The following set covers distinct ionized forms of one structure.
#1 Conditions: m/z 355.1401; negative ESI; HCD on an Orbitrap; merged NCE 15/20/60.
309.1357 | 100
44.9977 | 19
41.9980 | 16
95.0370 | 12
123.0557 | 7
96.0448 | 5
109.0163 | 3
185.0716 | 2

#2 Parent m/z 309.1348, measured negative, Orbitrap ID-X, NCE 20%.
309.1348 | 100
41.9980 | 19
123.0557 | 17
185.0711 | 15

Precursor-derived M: 310.1419 from 355.1401 as [M+HCOO]-, 310.1421 from 309.1348 as [M-H]-.
Formula: C17H18N4O2
Fragments: from the [M-H]- precursor, 185.0711 C11H9N2O-; 123.0557 C6H7N2O-; 41.9980 CNO-
Smiles: Cc1ccc(=O)n(CC(=O)NCCc2c[nH]c3ccccc23)n1
